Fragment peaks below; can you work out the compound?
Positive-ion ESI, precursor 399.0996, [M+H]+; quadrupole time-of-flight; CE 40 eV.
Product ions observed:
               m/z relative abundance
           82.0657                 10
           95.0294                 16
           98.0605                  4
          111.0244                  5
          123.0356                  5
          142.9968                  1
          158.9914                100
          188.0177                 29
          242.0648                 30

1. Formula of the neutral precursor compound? C18H17F3N2O3S
2. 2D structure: c1(F)ccccc1S(=O)(=O)N1CCC(C(=O)Nc2cccc(F)c2F)CC1
